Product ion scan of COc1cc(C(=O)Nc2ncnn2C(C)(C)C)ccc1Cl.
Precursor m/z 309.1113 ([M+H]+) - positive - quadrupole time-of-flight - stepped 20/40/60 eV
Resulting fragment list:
Large | 169.006 [C8H6ClO2+] 253.049 [C10H10ClN4O2+]
Medium | 77.039 [C6H5+] 111.000 [C6H4Cl+] 111.031 [C3H3N4O+] 125.987 141.011 [C7H6ClO+] 235.039 [C10H8ClN4O+]
